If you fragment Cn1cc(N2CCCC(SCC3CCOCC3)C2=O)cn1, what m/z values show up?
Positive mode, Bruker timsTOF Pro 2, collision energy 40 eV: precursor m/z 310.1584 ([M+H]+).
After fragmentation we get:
m/z (Th): 212.0863,179.1061,178.0980,150.1036,148.0875,110.0722,108.0563,99.0810
INTENSITY: 9.7,11.9,9.6,100.0,5.9,7.5,6.0,6.4
ion: C9H14N3OS+,-,C9H12N3O+,C8H12N3+,C8H10N3+,C5H8N3+,C5H6N3+,C6H11O+
CCS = 173.8
